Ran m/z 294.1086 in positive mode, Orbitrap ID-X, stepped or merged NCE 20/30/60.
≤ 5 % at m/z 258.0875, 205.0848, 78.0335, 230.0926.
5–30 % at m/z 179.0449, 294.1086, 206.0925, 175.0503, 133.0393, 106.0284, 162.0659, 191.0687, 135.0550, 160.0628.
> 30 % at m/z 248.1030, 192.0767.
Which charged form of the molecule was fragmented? [M+H]+. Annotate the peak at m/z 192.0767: C9H10N3O2+. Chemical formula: C13H15N3O5. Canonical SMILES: OC(=O)C(C)(O)CNC(=O)c1cc(C)nc2onc(C)c12.
